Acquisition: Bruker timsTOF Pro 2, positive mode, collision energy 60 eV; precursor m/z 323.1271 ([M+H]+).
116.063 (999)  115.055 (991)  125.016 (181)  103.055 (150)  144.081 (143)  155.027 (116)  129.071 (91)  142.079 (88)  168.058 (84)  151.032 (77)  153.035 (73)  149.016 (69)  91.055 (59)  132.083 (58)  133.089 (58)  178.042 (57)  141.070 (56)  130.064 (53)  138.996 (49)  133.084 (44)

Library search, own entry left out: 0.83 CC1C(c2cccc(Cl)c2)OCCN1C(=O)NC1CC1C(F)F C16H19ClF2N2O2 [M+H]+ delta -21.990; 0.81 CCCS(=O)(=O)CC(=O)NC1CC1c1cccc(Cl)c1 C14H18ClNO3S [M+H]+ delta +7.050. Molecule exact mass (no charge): 322.1197. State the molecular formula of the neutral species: C15H19ClN4O2. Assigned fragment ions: 168.058 C9H11ClN+, 155.027 C8H8ClO+, 144.081 C10H10N+, 129.071 C10H9+, 125.016 C7H6Cl+, 116.063 C9H8+, 115.055 C9H7+, 103.055 C8H7+. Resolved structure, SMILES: COC(c1ccc(Cl)cc1)C(C)NC(=O)C(C)n1cncn1.
